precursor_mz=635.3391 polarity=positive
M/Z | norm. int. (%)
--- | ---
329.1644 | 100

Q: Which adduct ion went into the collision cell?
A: [2M+Na]+
Q: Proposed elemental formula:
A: C17H23FN2O2
Q: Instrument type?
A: Bruker timsTOF Pro 2
Q: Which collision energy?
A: 40 eV
Q: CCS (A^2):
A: 257.9
